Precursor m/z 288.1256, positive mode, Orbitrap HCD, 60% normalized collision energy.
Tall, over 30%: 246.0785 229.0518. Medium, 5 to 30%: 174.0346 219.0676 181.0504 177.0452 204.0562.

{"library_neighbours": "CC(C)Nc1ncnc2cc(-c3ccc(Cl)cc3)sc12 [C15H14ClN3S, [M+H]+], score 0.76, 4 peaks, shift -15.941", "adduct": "[M+H]+", "formula": "C14H14FN5O", "fragments": "246.0785 C11H9FN5O+; 229.0518 C11H6FN4O+", "neutral_losses": "C3H6 (propene) to 246.0785", "smiles": "c1(OC(C)C)ccc(-c2[nH]nc3ncnc(N)c23)cc1F"}
